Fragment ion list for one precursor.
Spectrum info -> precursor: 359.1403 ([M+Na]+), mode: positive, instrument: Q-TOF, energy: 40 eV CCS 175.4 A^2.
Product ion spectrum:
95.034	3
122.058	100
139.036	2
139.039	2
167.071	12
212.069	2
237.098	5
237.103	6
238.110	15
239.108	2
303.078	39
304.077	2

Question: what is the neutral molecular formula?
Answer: C17H24N2O3S
Question: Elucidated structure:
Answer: CC(C)(C)S(=O)(=O)CCNC(=O)CCn1ccc2ccccc21
